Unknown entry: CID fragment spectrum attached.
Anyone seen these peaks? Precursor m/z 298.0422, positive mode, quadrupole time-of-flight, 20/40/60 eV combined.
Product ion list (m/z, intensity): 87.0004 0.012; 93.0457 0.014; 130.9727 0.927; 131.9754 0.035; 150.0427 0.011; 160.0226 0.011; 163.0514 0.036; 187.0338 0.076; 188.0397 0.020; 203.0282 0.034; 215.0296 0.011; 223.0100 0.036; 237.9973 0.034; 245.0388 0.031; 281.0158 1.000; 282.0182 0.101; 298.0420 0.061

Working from [M+H]+: M = 298.0422 - 1.0073 = 297.0349 Da.
Formula: C12H12ClN3O2S, +3.5 ppm, RDBE 8 (one of 60 candidates at 10 ppm).
Here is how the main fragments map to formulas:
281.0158 C12H10ClN2O2S+, loss of ammonia (H3N)
237.9973 C10H7ClN2OS+, loss of C2H6NO
223.0100 C10H8ClN2S+, loss of C2H5NO2
203.0282 C10H7N2OS+, loss of C2H6ClNO
130.9727 C5H4ClS+, loss of C7H9N3O2
Interpreted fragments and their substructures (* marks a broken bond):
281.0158 *C(=O)c1cc(NCc2sccc2Cl)cnc1OC
237.9973 *Oc1ncc(NCc2sccc2Cl)cc1*
223.0100 *c1cc(NCc2sccc2Cl)cnc1*
130.9727 *Cc1sccc1Cl
Confirmed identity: 5-{[(3-chlorothiophen-2-yl)methyl]amino}-2-methoxypyridine-3-carboxamide, C12H12ClN3O2S, COc1ncc(NCc2sccc2Cl)cc1C(N)=O
